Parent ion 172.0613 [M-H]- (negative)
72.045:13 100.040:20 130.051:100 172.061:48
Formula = C7H11NO4
Class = Organic acids and derivatives > Carboxylic acids and derivatives > Amino acids, peptides, and analogues
Groups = carboxylic acid, amide, alcohol, pyrrolidine
Name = (2R,4S)-1-acetyl-4-hydroxypyrrolidine-2-carboxylic acid
Smiles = CC(=O)N1CC(O)CC1C(=O)O
Instrument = Orbitrap ID-X
Collision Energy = NCE 20
